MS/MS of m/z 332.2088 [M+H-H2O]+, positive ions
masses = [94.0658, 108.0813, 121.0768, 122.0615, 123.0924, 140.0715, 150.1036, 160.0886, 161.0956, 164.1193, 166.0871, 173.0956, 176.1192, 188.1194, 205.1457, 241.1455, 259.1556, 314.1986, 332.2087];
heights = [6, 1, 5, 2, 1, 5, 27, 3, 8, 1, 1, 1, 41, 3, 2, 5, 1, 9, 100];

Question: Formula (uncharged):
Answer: C17H27N5O3
Question: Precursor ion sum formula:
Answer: C17H26N5O2+
Question: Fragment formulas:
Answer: 188.1194 C11H14N3+; 176.1192 C10H14N3+; 150.1036 C8H12N3+; 140.0715 C7H10NO2+; 121.0768 C7H9N2+; 94.0658 C6H8N+
Question: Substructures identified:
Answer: amide, lactam, methoxy, piperazine, pyrazole
Question: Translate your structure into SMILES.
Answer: COC1CCCCN(CC(=O)N2CCN(c3cnn(C)c3)CC2)C1=O
Question: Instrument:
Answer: Bruker timsTOF Pro 2
Question: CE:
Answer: stepped 20/40/60 eV
Question: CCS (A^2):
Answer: 182.4
